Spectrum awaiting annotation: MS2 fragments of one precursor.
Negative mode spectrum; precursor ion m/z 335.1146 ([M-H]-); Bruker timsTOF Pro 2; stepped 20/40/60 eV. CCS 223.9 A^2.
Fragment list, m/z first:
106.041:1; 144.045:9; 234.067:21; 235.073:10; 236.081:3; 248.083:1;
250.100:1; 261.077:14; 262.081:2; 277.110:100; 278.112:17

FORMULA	C18H16N4O3
SMILES	Cn1cc(-c2ccnc(C=Cc3ccc(OCC(=O)O)cc3)n2)cn1
